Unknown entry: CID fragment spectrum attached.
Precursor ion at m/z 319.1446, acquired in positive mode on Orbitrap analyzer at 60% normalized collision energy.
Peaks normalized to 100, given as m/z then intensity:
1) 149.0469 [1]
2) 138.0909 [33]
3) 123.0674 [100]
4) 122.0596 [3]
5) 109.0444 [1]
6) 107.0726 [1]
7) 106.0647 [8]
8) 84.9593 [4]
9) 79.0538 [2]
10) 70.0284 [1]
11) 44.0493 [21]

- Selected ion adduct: [M+H]+
- what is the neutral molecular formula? C17H19FN2O3
- Proposed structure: COc1ccc(C)cc1NC(=O)NCCOc1ccc(F)cc1
